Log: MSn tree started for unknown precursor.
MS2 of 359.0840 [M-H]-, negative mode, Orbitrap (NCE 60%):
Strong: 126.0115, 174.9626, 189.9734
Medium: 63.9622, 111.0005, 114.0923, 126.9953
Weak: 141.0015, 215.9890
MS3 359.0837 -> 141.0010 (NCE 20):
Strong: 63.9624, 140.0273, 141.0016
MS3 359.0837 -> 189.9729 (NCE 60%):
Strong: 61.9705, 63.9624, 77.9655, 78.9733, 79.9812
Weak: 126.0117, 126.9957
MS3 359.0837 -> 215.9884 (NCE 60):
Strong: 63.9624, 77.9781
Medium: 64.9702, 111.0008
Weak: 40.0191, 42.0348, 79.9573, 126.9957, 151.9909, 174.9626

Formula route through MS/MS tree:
C15H20ClN2O4S- -(C9H15ClN2O2)-> C6H5O2S-
C15H20ClN2O4S- -(C9H15NO2)-> C6H5ClNO2S-
C15H20ClN2O4S- -(C7H13NO2)-> C8H7ClNO2S-
Q: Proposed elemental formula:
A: C15H21ClN2O4S
Q: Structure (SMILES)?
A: CC(NS(=O)(=O)c1ccc(Cl)cc1)C(=O)NCC1(O)CCCC1
